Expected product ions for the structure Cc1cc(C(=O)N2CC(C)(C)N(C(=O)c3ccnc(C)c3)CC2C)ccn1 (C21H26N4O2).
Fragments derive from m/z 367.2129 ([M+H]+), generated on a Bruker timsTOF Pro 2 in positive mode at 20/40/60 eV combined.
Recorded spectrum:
367.213;100 231.149;12 191.118;3 177.102;11 163.123;2 149.107;12 138.055;3 136.112;4 122.096;4 121.089;2 120.045;21 94.065;12 93.057;11 92.050;12
CCS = 198.9
